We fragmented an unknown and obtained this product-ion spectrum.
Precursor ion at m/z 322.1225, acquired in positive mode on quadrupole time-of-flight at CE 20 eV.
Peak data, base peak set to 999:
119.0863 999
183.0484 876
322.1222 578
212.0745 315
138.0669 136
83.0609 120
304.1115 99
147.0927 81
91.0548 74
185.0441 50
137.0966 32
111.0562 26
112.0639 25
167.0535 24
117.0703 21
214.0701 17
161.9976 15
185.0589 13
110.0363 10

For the [M+H]+ case the neutral comes to 322.1225 - 1.0073 = 321.1152 Da.
Mass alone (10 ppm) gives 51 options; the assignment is C15H19N3O3S, error +1.6 ppm, RDBE 8.
Explaining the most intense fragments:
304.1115 C15H18N3O2S+, loss of water (H2O)
212.0745 C10H14NO2S+, loss of C5H6N2O
183.0484 C9H11O2S+, loss of C6H9N3O
138.0669 C6H8N3O+, loss of C9H12O2S
119.0863 C9H11+, loss of C6H9N3O3S
91.0548 C7H7+, loss of C8H13N3O3S; benzyl/tropylium
83.0609 C4H7N2+, loss of C11H13NO3S
This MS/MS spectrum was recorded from CC(C)c1cccc(S(=O)(=O)NCc2nc(C3CC3)no2)c1, which has the formula C15H19N3O3S.
